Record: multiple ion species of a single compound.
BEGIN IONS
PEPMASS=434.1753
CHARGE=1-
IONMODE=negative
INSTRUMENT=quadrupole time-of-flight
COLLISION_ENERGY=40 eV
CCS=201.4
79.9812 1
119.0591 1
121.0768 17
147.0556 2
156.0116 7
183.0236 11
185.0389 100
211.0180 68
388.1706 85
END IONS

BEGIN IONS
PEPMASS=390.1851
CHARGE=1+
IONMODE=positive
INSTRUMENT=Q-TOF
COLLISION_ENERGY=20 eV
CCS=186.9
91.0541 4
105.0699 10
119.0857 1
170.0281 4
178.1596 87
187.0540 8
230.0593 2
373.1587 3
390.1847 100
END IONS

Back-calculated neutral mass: 389.1771 from 434.1753 as [M+HCOO]-; 389.1778 from 390.1851 as [M+H]+.
FORMULA: C20H27N3O3S
FRAGMENTS: from the [M+HCOO]- precursor, 388.1706 C20H26N3O3S-; 211.0180 C8H7N2O3S-; 185.0389 C7H9N2O2S-; 183.0236 C7H7N2O2S-; 121.0768 C7H9N2-
SMILES: CC(C)C(CNC(=O)NCc1cccc(S(N)(=O)=O)c1)Cc1ccccc1
